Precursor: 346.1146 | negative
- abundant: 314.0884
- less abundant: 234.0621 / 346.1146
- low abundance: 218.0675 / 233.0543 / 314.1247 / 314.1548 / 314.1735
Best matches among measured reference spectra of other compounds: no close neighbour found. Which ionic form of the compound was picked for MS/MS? [M-H]-. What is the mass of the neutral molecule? 347.1230. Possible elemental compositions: C8H20ClF2N9S (-0.1 ppm), C15H17N5O5 (-3.1 ppm), C15H23ClFN3OS (-4.5 ppm); 32 CHNOPSFCl formulas within 5 ppm. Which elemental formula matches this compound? C15H17N5O5. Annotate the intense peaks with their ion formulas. 314.0884 C14H12N5O4-, 234.0621 C9H8N5O3-, 233.0543 C9H7N5O3-. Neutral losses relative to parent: CH4O (methanol) to 314.0884. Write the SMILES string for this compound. c1(CNc2nc3c(c(=O)n(C)c(=O)n3C)n2CC(=O)OC)ccco1. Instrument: Orbitrap ID-X. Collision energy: 20% (normalized).
